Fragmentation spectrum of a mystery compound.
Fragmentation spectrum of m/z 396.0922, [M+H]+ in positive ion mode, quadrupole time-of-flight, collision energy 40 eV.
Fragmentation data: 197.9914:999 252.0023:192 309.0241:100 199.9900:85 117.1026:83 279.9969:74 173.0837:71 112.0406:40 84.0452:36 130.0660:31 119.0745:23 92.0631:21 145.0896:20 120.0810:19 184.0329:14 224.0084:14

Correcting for [M+H]+, the parent compound comes out at 396.0922 - 1.0073 = 395.0849 Da.
Elemental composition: C17H22BrN3O3, +1.2 ppm, RDBE 8.
Assign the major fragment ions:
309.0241 C13H14BrN2O2+, loss of C4H9NO
279.9969 C12H11BrNO2+, loss of C5H12N2O
252.0023 C11H11BrNO+, loss of C6H12N2O2
197.9914 C8H9BrN+, loss of C9H14N2O3
173.0837 C11H11NO+, loss of C6H12BrN2O2
117.1026 C5H13N2O+, loss of C12H10BrNO2
112.0406 C5H6NO2+, loss of C12H17BrN2O
For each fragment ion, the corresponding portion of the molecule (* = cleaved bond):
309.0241 *CNC(=O)C1CC(=O)N(c2ccc(Br)c(C)c2)C1
279.9969 *C(=O)C1CC(=O)N(c2ccc(Br)c(C)c2)C1
252.0023 *C1CC(=O)N(c2ccc(Br)c(C)c2)C1
197.9914 *CN(*)c1ccc(Br)c(C)c1
What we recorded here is 2-{[1-(4-bromo-3-methylphenyl)-5-oxopyrrolidin-3-yl]formamido}-N-propylacetamide, with formula C17H22BrN3O3 and SMILES CCCNC(=O)CNC(=O)C1CC(=O)N(c2ccc(Br)c(C)c2)C1.
